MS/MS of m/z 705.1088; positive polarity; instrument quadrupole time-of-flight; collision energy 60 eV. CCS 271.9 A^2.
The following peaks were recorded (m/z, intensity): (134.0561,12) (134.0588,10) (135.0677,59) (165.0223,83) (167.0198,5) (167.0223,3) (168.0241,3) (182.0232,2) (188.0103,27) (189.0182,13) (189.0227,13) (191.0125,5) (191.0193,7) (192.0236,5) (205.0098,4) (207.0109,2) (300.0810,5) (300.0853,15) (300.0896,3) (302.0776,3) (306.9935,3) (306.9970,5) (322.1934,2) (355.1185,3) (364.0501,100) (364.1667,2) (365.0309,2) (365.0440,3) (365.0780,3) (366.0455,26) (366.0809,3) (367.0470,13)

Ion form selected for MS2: [2M+Na]+. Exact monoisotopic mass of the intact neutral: 341.0601. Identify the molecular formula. C14H16ClN3O3S. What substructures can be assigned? amide; sulfone; pyridine; imidazole; aryl chloride. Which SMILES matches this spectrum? CC(C(=O)NC1CC1)S(=O)(=O)Cc1cn2cc(Cl)ccc2n1.
